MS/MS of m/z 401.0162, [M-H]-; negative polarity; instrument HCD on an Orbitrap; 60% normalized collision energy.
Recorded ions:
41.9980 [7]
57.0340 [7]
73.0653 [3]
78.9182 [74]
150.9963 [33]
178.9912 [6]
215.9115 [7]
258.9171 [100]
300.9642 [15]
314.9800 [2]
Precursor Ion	C15H18BrN2O4S-
Neutral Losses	C5H8O2 (C5H8O2 (Boc group as isobutene + CO2)) to 300.9642
Diagnostic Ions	78.9182 = bromide, 41.9980 = cyanate
Formula	C15H19BrN2O4S
Groups	ester, thiophene, pyrimidine, aryl bromide
Smiles	Cc1c(Br)sc2[nH]c(=O)n(C(C)(C)C(=O)OC(C)(C)C)c(=O)c12
